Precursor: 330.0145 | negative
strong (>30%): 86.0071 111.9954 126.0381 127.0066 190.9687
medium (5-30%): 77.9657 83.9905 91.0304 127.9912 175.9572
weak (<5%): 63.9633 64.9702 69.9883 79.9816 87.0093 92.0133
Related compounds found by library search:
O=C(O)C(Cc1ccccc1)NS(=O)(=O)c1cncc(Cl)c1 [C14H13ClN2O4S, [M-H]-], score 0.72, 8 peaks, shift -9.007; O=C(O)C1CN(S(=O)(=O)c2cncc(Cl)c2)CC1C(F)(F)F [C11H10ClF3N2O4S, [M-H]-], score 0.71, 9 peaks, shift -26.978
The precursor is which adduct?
[M-H]-
Monoisotopic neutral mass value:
331.0216
Formula:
C12H14ClN3O2S2
Annotated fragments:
190.9687 C5H4ClN2O2S-, 126.0381 C6H8NS-, 111.9954 C5H3ClN-, 86.0071 C3H4NS-, 77.9657 NO2S-
Give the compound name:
5-chloro-N-{[2-(propan-2-yl)-1,3-thiazol-4-yl]methyl}pyridine-3-sulfonamide
Putative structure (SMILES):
CC(C)c1nc(CNS(=O)(=O)c2cncc(Cl)c2)cs1
Instrument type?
Bruker timsTOF Pro 2
Collision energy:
60 eV
CCS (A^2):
176.5
